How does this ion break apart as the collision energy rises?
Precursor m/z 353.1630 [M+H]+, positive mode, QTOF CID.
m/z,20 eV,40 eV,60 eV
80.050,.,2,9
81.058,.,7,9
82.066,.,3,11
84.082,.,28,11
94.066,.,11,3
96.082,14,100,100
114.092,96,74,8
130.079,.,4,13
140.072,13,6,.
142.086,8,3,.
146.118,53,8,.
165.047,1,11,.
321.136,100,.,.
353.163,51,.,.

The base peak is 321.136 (C17H22ClN2O2+) when the collision energy is low and 96.082 (C6H10N+) when it is high.
formula	C18H25ClN2O3
smiles	COC1(CO)CCCN(C(=O)NC2CC(c3cccc(Cl)c3)C2)C1
